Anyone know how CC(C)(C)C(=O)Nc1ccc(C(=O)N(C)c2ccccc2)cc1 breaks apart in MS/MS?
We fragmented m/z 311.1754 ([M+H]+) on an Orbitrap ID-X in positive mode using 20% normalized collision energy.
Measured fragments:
134.060; 7 C8H8NO+ / 168.138; 3 / 204.102; 18 C12H14NO2+ / 311.175; 100 C19H23N2O2+
